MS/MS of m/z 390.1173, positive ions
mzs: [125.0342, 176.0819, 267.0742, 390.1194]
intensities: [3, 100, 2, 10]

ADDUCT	[M+H]+
FORMULA	C18H14F3N5O2
PRECURSOR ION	C18H15F3N5O2+
FRAGMENTS	176.0819 C9H10N3O+
GROUPS	amide, benzene ring, pyrrolidine, trifluoromethyl
SMILES	O=C(c1cnccn1)N1CCCC1c1nc(-c2cccc(C(F)(F)F)c2)no1
NAME	2-(2-{3-[3-(TRIFLUOROMETHYL)PHENYL]-1,2,4-OXADIAZOL-5-YL}PYRROLIDINE-1-CARBONYL)PYRAZINE
INSTRUMENT	Orbitrap ID-X
COLLISION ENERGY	20% (normalized)
